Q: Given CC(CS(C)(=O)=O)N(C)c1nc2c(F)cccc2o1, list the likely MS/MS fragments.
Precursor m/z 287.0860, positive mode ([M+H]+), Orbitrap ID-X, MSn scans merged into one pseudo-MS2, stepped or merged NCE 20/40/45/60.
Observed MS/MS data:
**5-30%** 152.0379, 83.0291, 166.0537, 109.0322, 121.0316, 207.0929, 193.0772, 81.0003, 165.0458, 62.9898
**30-100%** 167.0615, 287.0859
